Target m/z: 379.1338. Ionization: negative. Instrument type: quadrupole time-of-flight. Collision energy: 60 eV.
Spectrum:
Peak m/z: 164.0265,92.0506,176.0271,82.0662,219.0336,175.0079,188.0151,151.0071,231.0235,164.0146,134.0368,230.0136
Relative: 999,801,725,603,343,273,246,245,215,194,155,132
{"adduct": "[M-H]-", "formula": "C18H22ClFN4O2", "smiles": "CCc1c(NC(=O)N2CCCOC(CF)C2)cnn1-c1ccc(Cl)cc1"}
